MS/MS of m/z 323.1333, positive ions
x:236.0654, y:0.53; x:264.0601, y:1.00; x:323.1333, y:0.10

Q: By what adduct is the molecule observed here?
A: [M+H]+
Q: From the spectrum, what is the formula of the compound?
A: C15H19FN4OS
Q: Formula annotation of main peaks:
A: 264.0601 C12H11FN3OS+; 236.0654 C11H11FN3S+
Q: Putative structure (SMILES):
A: CC(C)NC(=O)CN(C)c1nnc(Cc2ccc(F)cc2)s1
Q: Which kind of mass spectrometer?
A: Orbitrap ID-X
Q: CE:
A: 20% (normalized)
